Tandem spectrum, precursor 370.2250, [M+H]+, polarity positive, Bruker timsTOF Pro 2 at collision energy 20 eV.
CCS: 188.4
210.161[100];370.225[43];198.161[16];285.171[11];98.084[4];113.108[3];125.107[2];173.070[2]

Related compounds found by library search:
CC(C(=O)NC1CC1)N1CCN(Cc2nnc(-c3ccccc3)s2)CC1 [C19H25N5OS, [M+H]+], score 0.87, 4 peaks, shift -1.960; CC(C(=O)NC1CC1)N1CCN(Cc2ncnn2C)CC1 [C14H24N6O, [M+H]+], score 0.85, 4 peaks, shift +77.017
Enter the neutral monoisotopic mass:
369.2165
Candidate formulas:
C19H32ClN3O2 (-1.6 ppm), C20H27N5O2 (+3.4 ppm), C15H33FN3O4P (-4.2 ppm), C15H28ClN9 (+5.7 ppm), C14H32FN5O3S (-8.8 ppm); 33 CHNOPSFCl formulas within 10 ppm
Neutral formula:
C20H27N5O2
MS2 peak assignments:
285.171 C16H21N4O+; 210.161 C11H20N3O+; 198.161 C10H20N3O+; 98.084 C5H10N2+
Groups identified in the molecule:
amide, tertiary amine, benzene ring, piperazine
Elucidated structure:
CC(C(=O)NC1CC1)N1CCN(CCc2nc(-c3ccccc3)no2)CC1
